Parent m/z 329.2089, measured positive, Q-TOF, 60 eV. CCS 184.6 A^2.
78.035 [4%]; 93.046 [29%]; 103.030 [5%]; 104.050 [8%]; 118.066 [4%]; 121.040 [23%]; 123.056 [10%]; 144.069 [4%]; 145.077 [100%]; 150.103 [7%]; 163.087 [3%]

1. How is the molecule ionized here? [M+H]+
2. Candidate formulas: C17H24N6O (+1.4 ppm), C15H29N4O2P (-3.6 ppm), C11H29ClN6O3 (+8.1 ppm); 25 CHNOPSFCl formulas within 10 ppm
3. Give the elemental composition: C17H24N6O
4. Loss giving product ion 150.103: C9H13N3O
5. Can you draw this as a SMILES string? CCc1nc2n(n1)CCCC2NC(=O)c1cccnc1NC(C)C
